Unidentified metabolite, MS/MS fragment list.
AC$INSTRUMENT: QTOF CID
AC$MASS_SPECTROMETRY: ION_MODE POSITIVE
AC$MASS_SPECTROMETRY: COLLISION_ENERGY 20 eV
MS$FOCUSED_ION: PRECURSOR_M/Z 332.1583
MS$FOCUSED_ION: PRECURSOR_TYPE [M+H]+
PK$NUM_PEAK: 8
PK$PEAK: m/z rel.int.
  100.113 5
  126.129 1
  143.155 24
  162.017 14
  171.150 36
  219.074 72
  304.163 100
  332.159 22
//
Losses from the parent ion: CO (carbon monoxide) to 304.163. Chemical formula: C15H20F3N3O2. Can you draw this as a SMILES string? CC(C)CC1C(=O)NCCCN1C(=O)c1c[nH]c(C(F)(F)F)c1.
